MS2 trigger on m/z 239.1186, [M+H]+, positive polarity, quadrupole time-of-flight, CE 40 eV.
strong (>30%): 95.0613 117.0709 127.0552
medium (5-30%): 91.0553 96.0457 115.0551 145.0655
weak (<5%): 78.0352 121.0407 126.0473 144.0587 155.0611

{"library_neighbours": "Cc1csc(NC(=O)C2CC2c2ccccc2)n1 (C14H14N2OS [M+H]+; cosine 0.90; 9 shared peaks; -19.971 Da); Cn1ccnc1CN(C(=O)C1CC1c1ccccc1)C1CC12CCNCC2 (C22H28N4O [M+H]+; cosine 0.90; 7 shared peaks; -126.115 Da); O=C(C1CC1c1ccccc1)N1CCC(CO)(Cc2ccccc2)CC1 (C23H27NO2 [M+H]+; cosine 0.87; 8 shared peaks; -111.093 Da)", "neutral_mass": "238.1106", "formula": "C15H14N2O", "precursor_ion": "C15H15N2O+", "fragments": "127.0552 C10H7+; 117.0709 C9H9+; 95.0613 C5H7N2+", "diagnostic_ions": "91.0553 = benzyl/tropylium", "rdbe": "10", "smiles": "c1ccccc1C1CC1C(=O)Nc1ccncc1", "name": "(1R,2R)-2-phenyl-N-(pyridin-4-yl)cyclopropane-1-carboxamide"}
